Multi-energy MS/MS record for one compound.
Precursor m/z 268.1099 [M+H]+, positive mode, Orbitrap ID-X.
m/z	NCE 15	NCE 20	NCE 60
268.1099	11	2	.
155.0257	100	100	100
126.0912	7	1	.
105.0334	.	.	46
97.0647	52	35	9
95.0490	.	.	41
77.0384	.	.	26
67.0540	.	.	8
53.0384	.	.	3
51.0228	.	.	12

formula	C14H18ClNO2
name	(1S)-N-[(3-chloro-4-methoxyphenyl)methyl]-2,2-dimethylcyclopropane-1-carboxamide
smiles	COc1ccc(CNC(=O)C2CC2(C)C)cc1Cl
